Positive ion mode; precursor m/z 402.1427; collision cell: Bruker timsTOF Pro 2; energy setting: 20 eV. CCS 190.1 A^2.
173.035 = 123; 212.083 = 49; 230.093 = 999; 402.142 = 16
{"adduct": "[M+H]+", "formula": "C21H18F3N3O2", "fragments": "230.093 C12H12N3O2+, 173.035 C9H5N2O2+", "smiles": "CC(c1cccc(C(F)(F)F)c1)N(C(=O)c1n[nH]c2ccccc2c1=O)C1CC1"}
